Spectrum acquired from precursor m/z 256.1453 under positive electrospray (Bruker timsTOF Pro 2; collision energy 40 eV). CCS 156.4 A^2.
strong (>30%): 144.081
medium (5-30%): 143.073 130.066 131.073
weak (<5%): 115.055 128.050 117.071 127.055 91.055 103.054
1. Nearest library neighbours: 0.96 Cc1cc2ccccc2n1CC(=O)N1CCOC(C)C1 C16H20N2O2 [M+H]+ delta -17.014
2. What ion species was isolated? [M+H]+
3. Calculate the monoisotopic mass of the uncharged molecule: 255.1372
4. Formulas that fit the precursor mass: C15H17N3O (+3.4 ppm), C7H21N5O3S (+5.9 ppm), C8H14FN9 (+9.4 ppm); 12 CHNOPSFCl formulas within 10 ppm
5. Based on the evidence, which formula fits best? C15H17N3O
6. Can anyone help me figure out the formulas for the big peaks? 144.081 C10H10N+, 143.073 C10H9N+, 131.073 C9H9N+, 130.066 C9H8N+, 115.055 C9H7+
7. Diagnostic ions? 130.066 = indolylmethyl (quinolinium)
8. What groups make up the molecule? amide, nitrile, benzene ring, indole
9. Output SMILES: Cc1cn(CC(=O)N(C)CCC#N)c2ccccc12
